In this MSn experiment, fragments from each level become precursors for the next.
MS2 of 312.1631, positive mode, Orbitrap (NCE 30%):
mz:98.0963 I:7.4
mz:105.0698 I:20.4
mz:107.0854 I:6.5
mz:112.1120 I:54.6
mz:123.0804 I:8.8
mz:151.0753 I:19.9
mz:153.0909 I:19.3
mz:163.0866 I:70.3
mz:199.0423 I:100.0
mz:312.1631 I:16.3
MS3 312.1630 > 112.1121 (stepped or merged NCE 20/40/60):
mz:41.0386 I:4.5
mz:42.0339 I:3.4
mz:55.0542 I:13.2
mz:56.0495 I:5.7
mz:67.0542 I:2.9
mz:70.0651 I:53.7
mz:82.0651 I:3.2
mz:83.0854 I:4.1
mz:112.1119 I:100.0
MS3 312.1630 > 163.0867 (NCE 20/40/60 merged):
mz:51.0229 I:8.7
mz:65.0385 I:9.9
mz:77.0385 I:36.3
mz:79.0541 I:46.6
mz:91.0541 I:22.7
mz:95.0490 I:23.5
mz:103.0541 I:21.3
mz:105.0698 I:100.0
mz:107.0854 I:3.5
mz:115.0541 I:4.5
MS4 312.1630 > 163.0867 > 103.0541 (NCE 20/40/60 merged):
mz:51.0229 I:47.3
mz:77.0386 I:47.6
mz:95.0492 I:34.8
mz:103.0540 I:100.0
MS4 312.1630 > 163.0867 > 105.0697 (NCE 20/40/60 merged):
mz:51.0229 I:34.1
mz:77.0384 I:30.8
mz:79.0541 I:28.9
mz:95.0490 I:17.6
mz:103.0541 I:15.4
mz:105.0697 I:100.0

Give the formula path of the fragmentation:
C16H26NO3S+ -(C9H12O3S)-> C7H14N+
Question: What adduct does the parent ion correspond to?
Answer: [M+H]+
Question: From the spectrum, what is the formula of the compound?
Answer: C16H25NO3S
Question: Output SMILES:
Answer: Cc1cc(S(=O)(=O)N2CC(C)CC(C)C2)cc(C)c1OC
